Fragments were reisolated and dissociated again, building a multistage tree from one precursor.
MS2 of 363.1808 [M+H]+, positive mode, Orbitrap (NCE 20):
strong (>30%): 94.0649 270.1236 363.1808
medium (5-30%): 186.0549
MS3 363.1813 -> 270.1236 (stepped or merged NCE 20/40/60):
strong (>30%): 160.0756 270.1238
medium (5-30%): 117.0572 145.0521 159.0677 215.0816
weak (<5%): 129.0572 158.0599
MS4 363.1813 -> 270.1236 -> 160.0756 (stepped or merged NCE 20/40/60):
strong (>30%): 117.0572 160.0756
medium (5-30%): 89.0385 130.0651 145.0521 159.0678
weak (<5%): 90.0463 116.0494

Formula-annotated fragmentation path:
C21H23N4O2+ -(C6H7N)-> C15H16N3O2+ -(C5H6N2O)-> C10H10NO+
Provide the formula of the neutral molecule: C21H22N4O2. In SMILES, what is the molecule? COc1ccc2nccc(C(=O)N3CCN(Cc4cccnc4)CC3)c2c1.
